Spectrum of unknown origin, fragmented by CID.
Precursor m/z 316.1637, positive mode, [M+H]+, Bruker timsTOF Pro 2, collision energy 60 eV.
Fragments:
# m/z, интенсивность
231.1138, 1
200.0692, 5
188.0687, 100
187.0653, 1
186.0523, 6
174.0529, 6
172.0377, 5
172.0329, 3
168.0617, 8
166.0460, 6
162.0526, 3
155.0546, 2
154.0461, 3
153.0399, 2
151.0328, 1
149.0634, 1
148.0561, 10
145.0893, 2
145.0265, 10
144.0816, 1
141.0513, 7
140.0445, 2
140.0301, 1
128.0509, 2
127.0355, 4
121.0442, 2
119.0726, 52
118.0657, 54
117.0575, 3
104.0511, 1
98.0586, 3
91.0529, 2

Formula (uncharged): C15H20F3N3O. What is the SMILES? CCC(N)C(=O)N1CCN(c2ccc(C(F)(F)F)cc2)CC1.
